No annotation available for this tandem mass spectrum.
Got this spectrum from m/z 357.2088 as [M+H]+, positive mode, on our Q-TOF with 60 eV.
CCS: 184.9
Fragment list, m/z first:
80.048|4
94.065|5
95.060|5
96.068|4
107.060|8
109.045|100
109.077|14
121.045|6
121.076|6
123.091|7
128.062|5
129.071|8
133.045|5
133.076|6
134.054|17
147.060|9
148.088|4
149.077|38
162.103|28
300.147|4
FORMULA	C20H25FN4O
SMILES	CN1CC(NC(=O)C2(Cc3ccccc3F)CC2)C(c2cncn2C)C1
